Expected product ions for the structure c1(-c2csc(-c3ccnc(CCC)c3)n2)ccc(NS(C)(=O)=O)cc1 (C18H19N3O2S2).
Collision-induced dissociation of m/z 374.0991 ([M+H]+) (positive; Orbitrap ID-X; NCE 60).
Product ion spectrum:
295.115:100 268.104:53 266.075:12 147.092:3
